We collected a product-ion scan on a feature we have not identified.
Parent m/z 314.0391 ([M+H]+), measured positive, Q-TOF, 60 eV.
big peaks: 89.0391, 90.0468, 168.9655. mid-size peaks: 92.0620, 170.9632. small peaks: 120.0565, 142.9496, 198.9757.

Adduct [M+H]+ -> M = 314.0391 - 1.0073 = 313.0318 Da
The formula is C13H16BrNO3 (+1.5 ppm, RDBE 6).
Fragment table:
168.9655 C7H6Br+, loss of C6H11NO3
92.0620 C7H8+, loss of C6H9BrNO3
90.0468 C7H6+, loss of C6H11BrNO3
89.0391 C7H5+, loss of C6H12BrNO3
Observed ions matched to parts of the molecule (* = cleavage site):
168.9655 *Cc1cc(Br)ccc1*
Verdict: COc1ccc(Br)cc1CN1CCCC1C(=O)O (formula C13H16BrNO3).
